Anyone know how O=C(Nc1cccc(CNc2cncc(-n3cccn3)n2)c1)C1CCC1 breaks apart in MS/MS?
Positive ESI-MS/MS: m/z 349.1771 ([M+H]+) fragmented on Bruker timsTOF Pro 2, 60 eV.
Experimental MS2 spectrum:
106.065 100 = C7H8N+;
77.039 15 = C6H5+;
79.054 15 = C6H7+;
115.055 8;
132.081 8 = C9H10N+;
160.076 7 = C10H10NO+;
91.054 7 = C7H7+;
117.058 6 = C8H7N+;
142.066 5 = C10H8N+;
130.065 4 = C9H8N+;
117.071 4;
174.078 3 = C8H8N5+
Collision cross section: 182.0
